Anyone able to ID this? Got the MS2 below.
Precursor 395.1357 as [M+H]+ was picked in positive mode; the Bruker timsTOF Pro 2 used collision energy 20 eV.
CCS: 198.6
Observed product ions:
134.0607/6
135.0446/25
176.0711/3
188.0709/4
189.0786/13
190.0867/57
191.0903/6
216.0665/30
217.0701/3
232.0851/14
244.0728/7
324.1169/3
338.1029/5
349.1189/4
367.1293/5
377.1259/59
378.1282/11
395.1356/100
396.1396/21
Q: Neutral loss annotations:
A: H2O (water) to 377.1259
Q: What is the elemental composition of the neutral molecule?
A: C20H18N4O5
Q: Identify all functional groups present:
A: carboxylic acid, amide, benzene ring
Q: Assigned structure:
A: Cc1c(C(=O)NCc2cccc(C(=O)O)c2)nnn1-c1ccc2c(c1)OCCO2
